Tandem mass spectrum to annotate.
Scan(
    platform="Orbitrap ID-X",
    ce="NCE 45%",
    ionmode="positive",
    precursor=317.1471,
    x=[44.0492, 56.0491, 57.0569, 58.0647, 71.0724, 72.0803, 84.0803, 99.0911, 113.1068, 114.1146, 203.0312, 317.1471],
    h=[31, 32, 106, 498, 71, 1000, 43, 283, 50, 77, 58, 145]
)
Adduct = [M+H]+
Formula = C15H19F3N2O2
Smiles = CCN1CCN(Cc2ccc(C(=O)O)cc2C(F)(F)F)CC1
